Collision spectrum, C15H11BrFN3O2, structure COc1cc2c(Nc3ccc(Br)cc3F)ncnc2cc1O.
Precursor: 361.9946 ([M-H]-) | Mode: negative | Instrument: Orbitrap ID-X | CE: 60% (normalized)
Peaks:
over 30% | 78.9182
5 to 30% | 326.9638,298.9688,247.0377
up to 5% | 219.0427,297.9611
